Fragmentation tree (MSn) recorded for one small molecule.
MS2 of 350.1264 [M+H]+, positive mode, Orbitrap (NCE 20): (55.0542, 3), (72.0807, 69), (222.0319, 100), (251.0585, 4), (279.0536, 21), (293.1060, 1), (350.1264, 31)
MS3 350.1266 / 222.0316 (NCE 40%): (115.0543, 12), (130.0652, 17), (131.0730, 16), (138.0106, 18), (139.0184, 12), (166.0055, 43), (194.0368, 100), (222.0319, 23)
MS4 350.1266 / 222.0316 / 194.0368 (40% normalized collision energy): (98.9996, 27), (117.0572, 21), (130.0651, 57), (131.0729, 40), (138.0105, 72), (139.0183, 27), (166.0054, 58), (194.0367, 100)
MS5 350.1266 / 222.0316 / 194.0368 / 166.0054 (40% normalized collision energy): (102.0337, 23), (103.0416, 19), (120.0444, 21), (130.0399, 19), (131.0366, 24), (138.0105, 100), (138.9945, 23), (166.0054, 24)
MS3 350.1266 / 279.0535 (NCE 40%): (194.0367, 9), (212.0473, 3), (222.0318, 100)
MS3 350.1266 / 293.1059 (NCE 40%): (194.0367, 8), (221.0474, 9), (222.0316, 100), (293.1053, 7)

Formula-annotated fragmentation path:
C17H21ClN3O3+, minus C6H12N2O gives C11H9ClNO2+, minus CO gives C10H9ClNO+, minus C2H4 gives C8H5ClNO+
C17H21ClN3O3+, minus C4H9N gives C13H12ClN2O3+
C17H21ClN3O3+, minus C2H3NO gives C15H18ClN2O2+
Formula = C17H20ClN3O3
Smiles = CC1(C)CNC(=O)CN1C(=O)c1cc(N2CCCC2=O)ccc1Cl
Name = 4-[2-chloro-5-(2-oxopyrrolidin-1-yl)benzoyl]-5,5-dimethylpiperazin-2-one
